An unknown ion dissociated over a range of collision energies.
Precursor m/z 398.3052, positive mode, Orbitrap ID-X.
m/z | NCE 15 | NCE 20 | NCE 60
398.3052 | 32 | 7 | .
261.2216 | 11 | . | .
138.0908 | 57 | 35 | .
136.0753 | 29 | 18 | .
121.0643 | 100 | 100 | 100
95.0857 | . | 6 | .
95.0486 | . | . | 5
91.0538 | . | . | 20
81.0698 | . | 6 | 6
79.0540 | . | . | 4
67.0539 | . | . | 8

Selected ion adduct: [M+H]+
What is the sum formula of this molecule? C26H39NO2
Chemotaxonomic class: Phenol ethers
Enter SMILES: CCC=CCC=CCC=CCCCCCCCC(=O)NCc1cccc(OC)c1
Record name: FZ9FWW7N2Q
Which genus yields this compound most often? Lepidium
